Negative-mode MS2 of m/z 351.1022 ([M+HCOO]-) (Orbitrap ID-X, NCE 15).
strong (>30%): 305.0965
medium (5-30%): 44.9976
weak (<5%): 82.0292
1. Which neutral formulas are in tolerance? C15H18N2O3S (+0.6 ppm), C14H20ClFO4 (+1.9 ppm), C10H19ClN6OS (+3.4 ppm); 27 CHNOPSFCl formulas within 5 ppm
2. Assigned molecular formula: C15H18N2O3S
3. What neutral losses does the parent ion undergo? CH2O2 (formic acid from the adduct) to 305.0965
4. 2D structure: c1(C)oncc1C(=O)NCC1(c2cccs2)CCOCC1
